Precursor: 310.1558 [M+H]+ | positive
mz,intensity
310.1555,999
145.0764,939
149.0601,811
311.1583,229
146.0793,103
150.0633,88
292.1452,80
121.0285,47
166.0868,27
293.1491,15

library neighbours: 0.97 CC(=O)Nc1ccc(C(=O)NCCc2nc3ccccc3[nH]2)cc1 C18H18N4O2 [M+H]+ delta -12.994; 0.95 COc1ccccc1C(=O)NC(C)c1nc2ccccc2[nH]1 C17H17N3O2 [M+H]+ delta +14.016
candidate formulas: C18H19N3O2 (+2.6 ppm), C17H24ClNO2 (-3.3 ppm), C10H24ClN7S (-5.6 ppm); 26 CHNOPSFCl formulas within 10 ppm
formula: C18H19N3O2
fragments: 292.1452 C18H18N3O+; 149.0601 C9H9O2+; 145.0764 C9H9N2+; 121.0285 C7H5O2+
smiles: CCOc1ccc(C(=O)NCCc2nc3ccccc3[nH]2)cc1
instrument: Bruker timsTOF Pro 2
collision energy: 20 eV
ccs: 180.2
